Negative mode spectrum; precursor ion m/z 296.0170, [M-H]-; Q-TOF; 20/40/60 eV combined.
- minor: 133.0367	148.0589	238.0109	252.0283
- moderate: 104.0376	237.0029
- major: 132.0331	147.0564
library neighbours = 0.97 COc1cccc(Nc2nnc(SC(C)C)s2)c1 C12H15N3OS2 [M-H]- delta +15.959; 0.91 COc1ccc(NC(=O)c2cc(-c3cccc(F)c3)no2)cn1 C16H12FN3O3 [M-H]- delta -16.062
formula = C11H11N3O3S2
fragments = 252.0283 C10H10N3OS2-
groups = carboxylic acid; methoxy; aniline nitrogen; thioether; benzene ring
smiles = c1cc(Nc2nnc(SCC(=O)O)s2)cc(OC)c1
